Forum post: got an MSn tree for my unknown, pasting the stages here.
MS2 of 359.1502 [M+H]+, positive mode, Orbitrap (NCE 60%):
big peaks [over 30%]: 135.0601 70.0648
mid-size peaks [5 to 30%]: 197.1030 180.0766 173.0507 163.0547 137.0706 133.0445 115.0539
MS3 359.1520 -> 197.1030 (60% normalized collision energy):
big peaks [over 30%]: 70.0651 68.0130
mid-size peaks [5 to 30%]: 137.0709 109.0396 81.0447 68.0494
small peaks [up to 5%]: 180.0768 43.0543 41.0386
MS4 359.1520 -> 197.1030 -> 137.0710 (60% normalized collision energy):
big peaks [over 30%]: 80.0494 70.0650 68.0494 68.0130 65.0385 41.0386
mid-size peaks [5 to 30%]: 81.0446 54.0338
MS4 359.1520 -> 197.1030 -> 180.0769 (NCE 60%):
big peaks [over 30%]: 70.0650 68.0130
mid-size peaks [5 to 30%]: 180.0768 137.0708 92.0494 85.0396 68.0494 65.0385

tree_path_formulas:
C18H20FN4O3+ -(C10H7FO)-> C8H13N4O2+ -(CH4N2O)-> C7H9N2O+
C18H20FN4O3+ -(C10H7FO)-> C8H13N4O2+ -(H3N)-> C8H10N3O2+
FORMULA	C18H19FN4O3
SMILES	O=C(CC=Cc1ccccc1F)NC1CCN(c2cc(=O)[nH]c(=O)[nH]2)C1
